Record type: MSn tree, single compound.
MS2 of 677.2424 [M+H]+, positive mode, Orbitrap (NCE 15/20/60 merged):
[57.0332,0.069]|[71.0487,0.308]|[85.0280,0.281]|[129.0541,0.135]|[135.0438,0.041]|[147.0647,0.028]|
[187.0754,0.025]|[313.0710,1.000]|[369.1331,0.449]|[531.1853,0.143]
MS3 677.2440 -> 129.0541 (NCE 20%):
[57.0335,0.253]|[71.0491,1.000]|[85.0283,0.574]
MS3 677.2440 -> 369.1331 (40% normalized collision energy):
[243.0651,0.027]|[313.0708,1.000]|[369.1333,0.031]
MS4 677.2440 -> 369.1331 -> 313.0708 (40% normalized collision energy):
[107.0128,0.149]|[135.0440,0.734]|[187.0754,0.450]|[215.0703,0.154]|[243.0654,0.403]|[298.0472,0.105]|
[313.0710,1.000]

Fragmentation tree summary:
C33H41O15+ -(C27H32O12)-> C6H9O3+
C33H41O15+ -(C12H20O9)-> C21H21O6+ -(C4H8)-> C17H13O6+
Formula	C33H40O15
Class	Phenylpropanoids and polyketides > Flavonoids > Flavonoid glycosides
Np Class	Shikimates and Phenylpropanoids; Flavonoids
Smiles	COc1ccc(-c2oc3c(CC=C(C)C)c(OC4OC(CO)C(O)C(O)C4O)cc(O)c3c(=O)c2OC2OC(C)C(O)C(O)C2O)cc1
Name	Icariin
